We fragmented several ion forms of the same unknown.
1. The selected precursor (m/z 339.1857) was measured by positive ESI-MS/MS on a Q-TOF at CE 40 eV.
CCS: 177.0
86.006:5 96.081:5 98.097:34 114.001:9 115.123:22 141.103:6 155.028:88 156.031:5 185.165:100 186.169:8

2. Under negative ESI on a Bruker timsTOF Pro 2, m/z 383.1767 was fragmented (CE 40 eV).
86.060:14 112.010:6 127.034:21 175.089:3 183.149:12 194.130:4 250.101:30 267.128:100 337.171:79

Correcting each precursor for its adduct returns 338.1784 from 339.1857 as [M+H]+, 338.1785 from 383.1767 as [M+HCOO]-.
FORMULA	C16H26N4O2S
FRAGMENTS	from the [M+H]+ precursor, 185.165 C10H21N2O+; 155.028 C6H7N2OS+; 141.103 C7H13N2O+; 115.123 C6H15N2+; 98.097 C6H12N+
SMILES	CCCC(=O)NCC1CCCN(C(=O)c2c(C)nsc2NC)C1
NAME	N-({1-[3-methyl-5-(methylamino)-1,2-thiazole-4-carbonyl]piperidin-3-yl}methyl)butanamide
